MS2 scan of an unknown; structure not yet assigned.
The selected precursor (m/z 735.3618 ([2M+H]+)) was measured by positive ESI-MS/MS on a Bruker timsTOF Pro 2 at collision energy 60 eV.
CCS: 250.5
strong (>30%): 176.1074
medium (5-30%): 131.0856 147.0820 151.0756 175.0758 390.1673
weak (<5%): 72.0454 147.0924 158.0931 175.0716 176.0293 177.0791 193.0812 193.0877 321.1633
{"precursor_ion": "C44H51N2O8+", "fragments": "176.1074 C11H14NO+; 175.0758 C11H11O2+; 151.0756 C9H11O2+; 147.0820 C10H11O+; 131.0856 C10H11+", "formula": "C22H25NO4", "rdbe": "11", "smiles": "c1ccc2c(c1)C(C(=O)NC(C)(CC(=O)O)c1cccc(OC)c1)CCC2"}
